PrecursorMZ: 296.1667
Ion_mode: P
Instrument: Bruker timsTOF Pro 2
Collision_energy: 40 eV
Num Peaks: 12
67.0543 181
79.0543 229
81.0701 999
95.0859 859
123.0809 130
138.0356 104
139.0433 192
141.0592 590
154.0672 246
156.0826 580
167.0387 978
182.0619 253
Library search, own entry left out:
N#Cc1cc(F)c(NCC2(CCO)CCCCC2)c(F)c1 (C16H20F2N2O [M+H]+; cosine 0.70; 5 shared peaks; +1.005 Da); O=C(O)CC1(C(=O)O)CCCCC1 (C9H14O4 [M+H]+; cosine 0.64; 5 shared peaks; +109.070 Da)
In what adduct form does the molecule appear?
[M+H]+
Neutral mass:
295.1584
Which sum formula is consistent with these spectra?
C16H22FNO3
Any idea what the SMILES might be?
c1(N(C)C(=O)CCC2CCC(C)O2)ccc(F)cc1OC
